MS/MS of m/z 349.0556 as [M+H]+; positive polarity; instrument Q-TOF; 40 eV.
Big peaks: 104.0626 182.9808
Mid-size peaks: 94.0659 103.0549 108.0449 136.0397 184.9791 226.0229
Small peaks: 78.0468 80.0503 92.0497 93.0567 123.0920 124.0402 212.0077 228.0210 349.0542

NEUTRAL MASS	348.0473
PRECURSOR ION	C16H18BrN2O2+
FRAGMENTS	226.0229 C10H13BrN+, 182.9808 C8H8Br+, 104.0626 C8H8+
FORMULA	C16H17BrN2O2
RDBE	9
GROUPS	carboxylic acid; tertiary amine; benzene ring; pyridine; aryl bromide
NAME	2-({[2-(4-bromophenyl)ethyl](methyl)amino}methyl)pyridine-3-carboxylic acid
SMILES	CN(CCc1ccc(Br)cc1)Cc1ncccc1C(=O)O
